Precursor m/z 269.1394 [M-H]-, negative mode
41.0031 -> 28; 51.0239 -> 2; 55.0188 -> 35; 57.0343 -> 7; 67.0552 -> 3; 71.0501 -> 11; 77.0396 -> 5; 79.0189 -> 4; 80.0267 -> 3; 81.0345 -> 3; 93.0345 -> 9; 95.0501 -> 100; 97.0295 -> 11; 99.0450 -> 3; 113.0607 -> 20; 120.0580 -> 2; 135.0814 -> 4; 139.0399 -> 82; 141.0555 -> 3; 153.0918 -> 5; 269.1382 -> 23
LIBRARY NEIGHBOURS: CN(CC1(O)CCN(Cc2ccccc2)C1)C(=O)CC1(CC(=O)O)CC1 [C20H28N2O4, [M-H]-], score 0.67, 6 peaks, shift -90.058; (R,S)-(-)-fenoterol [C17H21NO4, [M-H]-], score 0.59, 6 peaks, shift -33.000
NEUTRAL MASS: 270.1467
FORMULA: C14H22O5
FRAGMENTS: 139.0399 C7H7O3-; 113.0607 C6H9O2-; 95.0501 C6H7O-; 55.0188 C3H3O-; 41.0031 C2HO-
GROUPS: alcohol
SMILES: Cc1c(O)cc(CC(O)C(C)C(O)C(C)C)oc1=O
INSTRUMENT: Orbitrap ID-X, MSn scans merged into one pseudo-MS2
COLLISION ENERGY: merged NCE 20/30/40/60
